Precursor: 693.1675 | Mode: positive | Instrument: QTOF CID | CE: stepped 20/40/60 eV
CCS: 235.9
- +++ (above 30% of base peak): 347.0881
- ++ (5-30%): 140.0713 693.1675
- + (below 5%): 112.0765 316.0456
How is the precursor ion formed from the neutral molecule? [2M+H]+
Empirical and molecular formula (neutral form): C14H16F2N2O4S
Q: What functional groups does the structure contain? amide; lactam; sulfone; benzene ring
Structure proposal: O=S(=O)(c1cccc(NC(=O)C2CCN(C)C(=O)C2)c1)C(F)F
